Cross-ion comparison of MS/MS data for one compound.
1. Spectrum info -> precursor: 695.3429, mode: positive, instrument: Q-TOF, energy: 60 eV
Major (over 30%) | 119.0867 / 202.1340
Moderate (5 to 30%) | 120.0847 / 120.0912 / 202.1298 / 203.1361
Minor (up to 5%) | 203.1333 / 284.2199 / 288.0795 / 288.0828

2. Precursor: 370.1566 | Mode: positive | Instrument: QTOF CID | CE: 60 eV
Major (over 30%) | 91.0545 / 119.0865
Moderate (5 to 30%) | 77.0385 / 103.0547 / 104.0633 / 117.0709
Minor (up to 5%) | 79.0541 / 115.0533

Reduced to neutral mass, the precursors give 347.1678 from 695.3429 as [2M+H]+, 347.1674 from 370.1566 as [M+Na]+.
Which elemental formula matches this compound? C18H25N3O2S
Top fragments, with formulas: from the [M+Na]+ precursor, 119.0865 C9H11+, 117.0709 C9H9+, 104.0633 C8H8+, 103.0547 C8H7+, 91.0545 C7H7+
Structure, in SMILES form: Cc1cc(C)cc(CS(=O)(=O)c2nnc(C)n2C2CCCCC2)c1
